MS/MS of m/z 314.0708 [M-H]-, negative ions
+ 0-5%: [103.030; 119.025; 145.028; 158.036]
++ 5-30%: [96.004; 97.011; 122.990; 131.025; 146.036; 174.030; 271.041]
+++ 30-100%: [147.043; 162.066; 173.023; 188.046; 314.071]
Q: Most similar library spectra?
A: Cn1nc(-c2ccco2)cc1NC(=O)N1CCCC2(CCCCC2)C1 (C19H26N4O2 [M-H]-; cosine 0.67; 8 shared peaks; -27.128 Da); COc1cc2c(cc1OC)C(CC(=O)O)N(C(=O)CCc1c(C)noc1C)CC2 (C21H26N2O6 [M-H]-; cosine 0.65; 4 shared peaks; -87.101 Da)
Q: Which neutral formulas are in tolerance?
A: C8H16Cl2FN7O (+1.1 ppm), C11H19F2NO3S2 (+2.0 ppm), C10H18FNO7S (-2.3 ppm), C14H13N5O2S (-2.9 ppm); 28 CHNOPSFCl formulas within 5 ppm
Q: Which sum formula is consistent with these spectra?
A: C14H13N5O2S
Q: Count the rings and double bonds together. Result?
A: 11
Q: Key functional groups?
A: amide, methoxy, benzene ring, thiophene
Q: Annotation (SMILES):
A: COc1cc(NC(=O)Cc2cccs2)cc(-n2cnnn2)c1
Q: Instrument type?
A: Orbitrap ID-X
Q: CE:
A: NCE 20/30/60 merged
